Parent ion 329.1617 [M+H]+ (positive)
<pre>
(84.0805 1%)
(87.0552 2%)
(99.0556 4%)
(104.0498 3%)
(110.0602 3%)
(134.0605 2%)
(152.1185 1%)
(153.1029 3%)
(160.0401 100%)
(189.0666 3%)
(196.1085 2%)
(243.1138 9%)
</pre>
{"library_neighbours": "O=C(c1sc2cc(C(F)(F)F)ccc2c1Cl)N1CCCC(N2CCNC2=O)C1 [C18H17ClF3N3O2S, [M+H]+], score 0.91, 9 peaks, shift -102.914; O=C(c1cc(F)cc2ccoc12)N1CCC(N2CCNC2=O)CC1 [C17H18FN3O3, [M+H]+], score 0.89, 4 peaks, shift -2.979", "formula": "C17H20N4O3", "precursor_ion": "C17H21N4O3+", "smiles": "Cc1ccc2oc(C(=O)N3CCCC(N4CCNC4=O)C3)cc2n1", "instrument": "Bruker timsTOF Pro 2", "collision_energy": "40 eV", "ccs": "176.9"}
